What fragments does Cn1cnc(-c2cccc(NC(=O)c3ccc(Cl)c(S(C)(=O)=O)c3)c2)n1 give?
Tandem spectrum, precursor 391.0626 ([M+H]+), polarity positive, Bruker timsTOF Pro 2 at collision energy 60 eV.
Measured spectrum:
	75.0235:38 "C6H3+"
	77.0392:63 "C6H5+"
	97.0110:89
	99.0001:41
	109.9923:161
	110.9999:458 "C6H4Cl+"
	113.0155:29 "C6H6Cl+"
	114.9951:36
	125.9870:42
	137.9870:275
	138.9948:999 "C7H4ClO+"
	140.9742:34
	141.0105:86 "C7H6ClO+"
	142.9900:67
	156.9512:44 "C6H2ClOS+"
	158.0718:35 "C9H8N3+"
	171.9751:108
	188.9776:51 "C7H6ClO2S+"
	216.9732:452 "C8H6ClO3S+"
